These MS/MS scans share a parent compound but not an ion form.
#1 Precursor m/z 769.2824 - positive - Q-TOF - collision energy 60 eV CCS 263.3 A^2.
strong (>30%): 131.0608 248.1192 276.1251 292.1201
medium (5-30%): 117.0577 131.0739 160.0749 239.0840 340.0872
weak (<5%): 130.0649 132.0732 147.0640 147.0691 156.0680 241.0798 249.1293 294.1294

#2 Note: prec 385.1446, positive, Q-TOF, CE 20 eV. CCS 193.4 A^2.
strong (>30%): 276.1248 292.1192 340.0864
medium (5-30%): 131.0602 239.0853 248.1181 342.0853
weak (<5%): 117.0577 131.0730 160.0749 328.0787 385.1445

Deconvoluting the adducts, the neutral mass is 384.1376 from 769.2824 as [2M+H]+, 384.1373 from 385.1446 as [M+H]+.
FORMULA: C18H20N6O2S
FRAGMENTS: from the [M+H]+ precursor, 340.0864 C16H14N5O2S+, 276.1248 C16H14N5+, 239.0853 C11H15N2O2S+, 131.0730 C9H9N+, 117.0577 C8H7N+
NAME: N,N-dimethyl-1-[(1-phenyl-1H-1,2,3,4-tetrazol-5-yl)methyl]-2,3-dihydro-1H-indole-5-sulfonamide
SMILES: CN(C)S(=O)(=O)c1ccc2c(c1)CCN2Cc1nnnn1-c1ccccc1
